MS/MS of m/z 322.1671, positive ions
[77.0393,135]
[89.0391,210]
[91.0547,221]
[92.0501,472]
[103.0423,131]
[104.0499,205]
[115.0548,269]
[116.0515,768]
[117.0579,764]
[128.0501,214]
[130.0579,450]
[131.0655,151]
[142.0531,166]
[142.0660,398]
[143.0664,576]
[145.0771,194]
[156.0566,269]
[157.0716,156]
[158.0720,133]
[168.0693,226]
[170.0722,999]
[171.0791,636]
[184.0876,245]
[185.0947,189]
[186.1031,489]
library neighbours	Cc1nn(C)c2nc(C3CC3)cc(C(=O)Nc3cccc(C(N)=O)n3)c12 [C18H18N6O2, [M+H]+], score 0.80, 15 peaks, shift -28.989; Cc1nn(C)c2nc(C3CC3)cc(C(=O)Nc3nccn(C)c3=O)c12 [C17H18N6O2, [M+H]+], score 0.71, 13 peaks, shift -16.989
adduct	[M+H]+
formula	C18H19N5O
precursor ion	C18H20N5O+
fragments	186.1031 C11H12N3+, 170.0722 C10H8N3+, 92.0501 C6H6N+
smiles	Cc1cccnc1NC(=O)c1cc(C2CC2)nc2c1c(C)nn2C
instrument	Bruker timsTOF Pro 2
collision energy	60 eV
ccs	182.5
